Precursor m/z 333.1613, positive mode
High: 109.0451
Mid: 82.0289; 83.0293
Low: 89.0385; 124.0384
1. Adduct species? [M+H]+
2. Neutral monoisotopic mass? 332.1536
3. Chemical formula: C18H21FN2O3
4. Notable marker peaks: 109.0451 = fluorobenzyl
5. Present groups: amide, benzene ring, aryl fluoride
6. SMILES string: Cc1noc(C)c1C(=O)N(Cc1cccc(F)c1)CC1CCCO1
7. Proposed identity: N-[(3-fluorophenyl)methyl]-3,5-dimethyl-N-[(oxolan-2-yl)methyl]-1,2-oxazole-4-carboxamide
8. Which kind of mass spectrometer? Bruker timsTOF Pro 2
9. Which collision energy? 60 eV
10. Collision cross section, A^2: 174.2
